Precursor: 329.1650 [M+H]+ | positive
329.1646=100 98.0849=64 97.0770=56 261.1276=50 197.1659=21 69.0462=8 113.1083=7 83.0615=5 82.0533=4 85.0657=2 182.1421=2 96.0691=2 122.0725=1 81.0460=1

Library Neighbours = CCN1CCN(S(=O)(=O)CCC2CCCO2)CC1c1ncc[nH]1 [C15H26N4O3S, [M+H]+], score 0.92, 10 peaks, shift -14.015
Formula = C14H24N4O3S
Fragments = 261.1276 C11H21N2O3S+; 98.0849 C5H10N2+; 97.0770 C5H9N2+; 83.0615 C4H7N2+; 69.0462 C3H5N2+
Groups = tertiary amine; sulfonamide; piperazine; imidazole
Smiles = CN1CCN(S(=O)(=O)CC2CCCCO2)CC1c1ncc[nH]1
Name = 2-(1H-imidazol-2-yl)-1-methyl-4-[(oxan-2-yl)methanesulfonyl]piperazine
Instrument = Bruker timsTOF Pro 2
Collision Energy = 20/40/60 eV combined
Ccs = 172.0
